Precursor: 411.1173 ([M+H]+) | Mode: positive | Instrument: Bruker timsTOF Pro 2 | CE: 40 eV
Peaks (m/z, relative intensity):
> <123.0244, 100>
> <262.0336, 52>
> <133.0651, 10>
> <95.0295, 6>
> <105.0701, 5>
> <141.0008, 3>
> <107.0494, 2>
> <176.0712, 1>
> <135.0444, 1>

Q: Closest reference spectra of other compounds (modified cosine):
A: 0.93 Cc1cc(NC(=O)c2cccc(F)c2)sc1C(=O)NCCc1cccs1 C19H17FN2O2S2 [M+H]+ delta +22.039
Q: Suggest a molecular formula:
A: C22H19FN2O3S
Q: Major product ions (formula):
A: 262.0336 C13H9FNO2S+; 133.0651 C9H9O+; 123.0244 C7H4FO+; 105.0701 C8H9+; 95.0295 C6H4F+
Q: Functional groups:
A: amide; benzene ring; thiophene; aryl fluoride
Q: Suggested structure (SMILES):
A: Cc1cc(NC(=O)c2cccc(F)c2)sc1C(=O)N1CCOc2ccccc2C1
